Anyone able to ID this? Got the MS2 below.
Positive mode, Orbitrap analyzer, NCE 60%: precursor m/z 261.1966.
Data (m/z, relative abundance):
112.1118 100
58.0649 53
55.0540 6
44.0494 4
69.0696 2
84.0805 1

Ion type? [M+H]+
Formula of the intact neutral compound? C16H24N2O
What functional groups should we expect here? amide; tertiary amine; benzene ring
Annotated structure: C1CCCCCN1CC(=O)Nc1c(C)cccc1C
Which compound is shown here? Pincainide
